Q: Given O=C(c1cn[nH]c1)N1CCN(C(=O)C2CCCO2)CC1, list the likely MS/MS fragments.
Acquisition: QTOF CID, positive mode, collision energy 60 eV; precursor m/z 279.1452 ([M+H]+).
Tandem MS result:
high: 95.0245 | mid: 71.0498, 87.0922 | low: 68.0137
Ion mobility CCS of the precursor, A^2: 166.5
